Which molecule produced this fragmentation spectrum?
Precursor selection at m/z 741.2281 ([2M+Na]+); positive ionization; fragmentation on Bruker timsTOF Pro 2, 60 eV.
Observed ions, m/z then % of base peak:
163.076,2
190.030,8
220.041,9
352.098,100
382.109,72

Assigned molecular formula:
C19H21NO4S
Contained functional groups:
amide, benzene ring, thiophene
Proposed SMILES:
CC(C)(NC(=O)CC1OCCc2ccsc21)c1ccc2c(c1)OCO2
